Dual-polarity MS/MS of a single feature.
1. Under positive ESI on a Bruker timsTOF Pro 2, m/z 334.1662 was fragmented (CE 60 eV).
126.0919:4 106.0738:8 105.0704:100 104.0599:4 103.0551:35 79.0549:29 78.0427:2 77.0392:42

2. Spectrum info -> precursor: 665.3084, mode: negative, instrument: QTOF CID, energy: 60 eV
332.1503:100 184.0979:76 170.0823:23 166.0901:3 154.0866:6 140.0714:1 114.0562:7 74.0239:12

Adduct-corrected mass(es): 333.1589 from 334.1662 as [M+H]+; 333.1578 from 665.3084 as [2M-H]-.
1. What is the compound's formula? C18H23NO5
2. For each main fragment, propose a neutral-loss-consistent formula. from the [2M-H]- precursor, 332.1503 C18H22NO5-; 184.0979 C9H14NO3-; 170.0823 C8H12NO3-; 114.0562 C5H8NO2-; 74.0239 C2H4NO2-
3. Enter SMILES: c1ccc(CCOCC(=O)N2CC3COCCC3(C(=O)O)C2)cc1
